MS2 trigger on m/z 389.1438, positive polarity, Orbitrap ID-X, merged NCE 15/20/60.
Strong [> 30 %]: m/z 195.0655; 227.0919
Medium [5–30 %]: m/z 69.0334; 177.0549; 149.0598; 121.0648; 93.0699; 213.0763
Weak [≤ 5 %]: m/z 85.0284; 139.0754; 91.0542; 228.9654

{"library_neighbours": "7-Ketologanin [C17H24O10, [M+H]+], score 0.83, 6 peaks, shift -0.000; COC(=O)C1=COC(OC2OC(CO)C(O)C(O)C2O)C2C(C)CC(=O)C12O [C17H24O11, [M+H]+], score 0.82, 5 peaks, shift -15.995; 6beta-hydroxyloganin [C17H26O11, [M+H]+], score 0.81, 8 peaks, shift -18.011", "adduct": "[M+H]+", "neutral_mass": "388.1369", "formula": "C17H24O10", "fragments": "227.0919 C11H15O5+, 195.0655 C10H11O4+, 69.0334 C4H5O+", "class": "Lipids and lipid-like molecules > Prenol lipids > Terpene glycosides", "groups": "ester; ketone; alcohol; methoxy; glycoside", "smiles": "COC(=O)C1=COC(OC2OC(CO)C(O)C(O)C2O)C2C(C)CC(=O)C12", "name": "Verbenalin", "reported_from": "Verbena officinalis, Verbena hastata, Penstemon secundiflorus, Verbena stricta and others"}
